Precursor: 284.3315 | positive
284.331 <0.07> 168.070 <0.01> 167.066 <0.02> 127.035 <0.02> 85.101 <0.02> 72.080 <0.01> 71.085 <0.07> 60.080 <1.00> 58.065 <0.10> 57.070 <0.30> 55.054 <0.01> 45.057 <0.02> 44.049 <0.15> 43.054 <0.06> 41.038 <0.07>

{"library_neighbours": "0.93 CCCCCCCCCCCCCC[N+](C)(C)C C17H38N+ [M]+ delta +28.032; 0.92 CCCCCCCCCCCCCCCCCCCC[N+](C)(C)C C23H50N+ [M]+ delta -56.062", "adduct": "[M]+", "formula": "C19H42N+", "class": "Quaternary ammonium salts", "np_class": "Fatty acids > Fatty acyls > Hydrocarbons", "smiles": "CCCCCCCCCCCCCCCC[N+](C)(C)C", "name": "cetrimonium", "reported_from": "Streptomyces mobaraensis", "instrument": "Orbitrap ID-X", "collision_energy": "NCE 60"}
